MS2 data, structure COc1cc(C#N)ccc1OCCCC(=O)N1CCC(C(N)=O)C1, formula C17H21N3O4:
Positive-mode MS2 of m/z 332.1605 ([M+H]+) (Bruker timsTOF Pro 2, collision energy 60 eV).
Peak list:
m/z  abundance  Annotation
69.0335  0.18  C4H5O+
70.0649  0.38  C4H8N+
86.0599  0.32  C4H8NO+
96.0446  0.13  C5H6NO+
98.0602  1.00  C5H8NO+
115.0866  0.10  C5H11N2O+
124.0397  0.26  C6H6NO2+
183.1132  0.16  C9H15N2O2+
